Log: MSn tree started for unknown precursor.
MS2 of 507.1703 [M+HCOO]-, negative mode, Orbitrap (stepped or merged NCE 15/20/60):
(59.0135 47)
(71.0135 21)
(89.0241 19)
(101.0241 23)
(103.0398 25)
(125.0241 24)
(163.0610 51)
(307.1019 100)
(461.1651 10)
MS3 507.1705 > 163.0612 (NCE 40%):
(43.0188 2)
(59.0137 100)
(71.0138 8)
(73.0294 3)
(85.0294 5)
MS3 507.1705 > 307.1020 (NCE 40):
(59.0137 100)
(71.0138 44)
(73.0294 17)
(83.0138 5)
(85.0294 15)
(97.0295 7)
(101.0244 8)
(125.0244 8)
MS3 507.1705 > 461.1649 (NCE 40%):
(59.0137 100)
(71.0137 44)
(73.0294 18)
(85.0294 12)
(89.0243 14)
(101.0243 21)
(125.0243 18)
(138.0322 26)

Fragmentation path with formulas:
C21H31O14- -(C15H20O9)-> C6H11O5-
C21H31O14- -(C9H12O5)-> C12H19O9-
C21H31O14- -(CH2O2)-> C20H29O12-
{"formula": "C20H30O12", "class": "Organic oxygen compounds > Organooxygen compounds > Carbohydrates and carbohydrate conjugates", "smiles": "COc1ccc(OC2OC(COC3OC(C)C(O)C(O)C3O)C(O)C(O)C2O)cc1OC"}
